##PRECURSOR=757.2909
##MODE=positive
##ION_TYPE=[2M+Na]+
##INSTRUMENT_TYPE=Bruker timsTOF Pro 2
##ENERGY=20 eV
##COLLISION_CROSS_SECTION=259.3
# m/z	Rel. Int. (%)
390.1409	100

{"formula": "C18H20F3N3O2"}
